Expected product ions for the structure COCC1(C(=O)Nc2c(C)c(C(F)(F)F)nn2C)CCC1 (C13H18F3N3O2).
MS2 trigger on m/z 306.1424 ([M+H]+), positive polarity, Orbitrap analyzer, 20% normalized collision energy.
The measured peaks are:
> 30 %:
306.1431 99.0806 67.0543
5–30 %:
206.0541 246.1217
≤ 5 %:
180.0748 95.0494 274.1169
